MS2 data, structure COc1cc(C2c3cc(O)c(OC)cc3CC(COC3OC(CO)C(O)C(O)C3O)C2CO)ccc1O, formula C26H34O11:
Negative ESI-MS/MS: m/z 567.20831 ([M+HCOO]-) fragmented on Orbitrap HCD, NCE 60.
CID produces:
# m/z	int
59.01346	100.0
71.01344	42.1
73.02909	10.2
83.01347	8.8
85.02915	17.0
89.02407	12.7
101.02400	20.8
109.02913	20.3
113.02408	10.2
159.04478	12.3
173.06047	11.6
189.05484	7.2
241.04970	12.7
255.06483	10.8
299.09106	9.4
311.09049	11.1
313.10648	18.4
329.10126	8.6
344.12433	39.5
359.14828	7.0
